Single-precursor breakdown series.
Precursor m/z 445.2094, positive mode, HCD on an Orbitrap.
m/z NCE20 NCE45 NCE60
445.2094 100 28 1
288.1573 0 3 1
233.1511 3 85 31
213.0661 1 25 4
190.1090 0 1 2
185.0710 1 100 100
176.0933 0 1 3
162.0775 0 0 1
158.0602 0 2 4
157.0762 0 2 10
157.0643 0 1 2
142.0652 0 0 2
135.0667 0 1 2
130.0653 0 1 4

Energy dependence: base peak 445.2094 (C23H25N8O2+) at low CE -> 185.0710 (C11H9N2O+) at high CE.
So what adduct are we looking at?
[M+H]+
Exercise: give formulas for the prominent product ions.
233.1511 C11H17N6+, 213.0661 C12H9N2O2+, 185.0710 C11H9N2O+, 157.0762 C10H9N2+
Formula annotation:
C23H24N8O2
2D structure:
c1cc(-c2ccccc2)nn(CC(=O)N2CCCN(c3ccc4nnc(C)n4n3)CC2)c1=O
